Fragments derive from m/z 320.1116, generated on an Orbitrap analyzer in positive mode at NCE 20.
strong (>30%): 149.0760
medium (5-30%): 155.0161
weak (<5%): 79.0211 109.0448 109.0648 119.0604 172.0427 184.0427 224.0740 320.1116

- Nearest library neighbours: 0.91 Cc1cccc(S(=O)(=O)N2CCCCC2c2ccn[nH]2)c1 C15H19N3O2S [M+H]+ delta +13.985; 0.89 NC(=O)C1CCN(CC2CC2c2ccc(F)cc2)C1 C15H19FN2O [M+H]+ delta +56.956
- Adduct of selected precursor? [M+H]+
- Calculate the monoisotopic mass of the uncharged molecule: 319.1042
- What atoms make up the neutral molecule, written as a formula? C17H18FNO2S
- Write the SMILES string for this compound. c1cc(F)ccc1C1CCCN1S(=O)(=O)c1ccc(C)cc1
- Molecule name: Ro 67-7476
